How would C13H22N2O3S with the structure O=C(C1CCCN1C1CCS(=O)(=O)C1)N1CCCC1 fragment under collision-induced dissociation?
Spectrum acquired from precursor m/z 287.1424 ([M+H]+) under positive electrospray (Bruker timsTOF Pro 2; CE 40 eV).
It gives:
strong (>30%): 188.075 [C8H14NO2S+]
medium (5-30%): 70.065 [C4H8N+] 96.081 [C6H10N+] 190.071
